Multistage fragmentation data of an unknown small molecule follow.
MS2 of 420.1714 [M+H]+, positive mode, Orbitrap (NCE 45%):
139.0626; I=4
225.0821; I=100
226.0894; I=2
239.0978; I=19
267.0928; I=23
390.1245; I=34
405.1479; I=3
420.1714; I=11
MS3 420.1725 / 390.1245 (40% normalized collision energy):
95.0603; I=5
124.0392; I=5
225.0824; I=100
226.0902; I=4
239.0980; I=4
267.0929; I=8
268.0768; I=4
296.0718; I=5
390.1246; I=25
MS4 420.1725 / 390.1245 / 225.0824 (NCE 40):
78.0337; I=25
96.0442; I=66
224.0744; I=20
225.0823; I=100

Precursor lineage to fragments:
C24H23FN3O3+, minus C2H6 gives C22H17FN3O3+, minus C8H7NO3 gives C14H10FN2+
1. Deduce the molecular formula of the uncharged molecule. C24H22FN3O3
2. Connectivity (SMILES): COc1ccc(OC)c(NC(=O)CCc2c(-c3ccc(F)cc3)nc3ccccn23)c1
